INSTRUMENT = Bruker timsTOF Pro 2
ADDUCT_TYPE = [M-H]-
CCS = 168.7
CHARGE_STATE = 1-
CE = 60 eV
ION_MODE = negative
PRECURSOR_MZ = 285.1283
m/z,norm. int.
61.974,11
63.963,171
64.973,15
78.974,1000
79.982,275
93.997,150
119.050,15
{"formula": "C13H22N2O3S", "name": "(1-{bicyclo[4.1.0]heptane-7-carbonyl}pyrrolidin-2-yl)methanesulfonamide", "smiles": "C1CCCC2C1C2C(=O)N1CCCC1CS(N)(=O)=O"}
